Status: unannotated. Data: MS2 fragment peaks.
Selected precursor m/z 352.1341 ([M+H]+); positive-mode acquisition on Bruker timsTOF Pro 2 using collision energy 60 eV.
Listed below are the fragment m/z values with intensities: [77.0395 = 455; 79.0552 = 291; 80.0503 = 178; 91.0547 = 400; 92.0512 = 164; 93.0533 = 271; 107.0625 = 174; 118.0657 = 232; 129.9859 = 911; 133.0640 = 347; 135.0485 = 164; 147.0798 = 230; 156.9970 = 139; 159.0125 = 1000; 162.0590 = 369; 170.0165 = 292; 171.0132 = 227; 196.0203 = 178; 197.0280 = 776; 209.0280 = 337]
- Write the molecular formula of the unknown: C16H19ClFN5O
- Propose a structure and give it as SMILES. COCc1n[nH]c(C2CN(c3ncc(Cl)cc3F)CC2C2CC2)n1
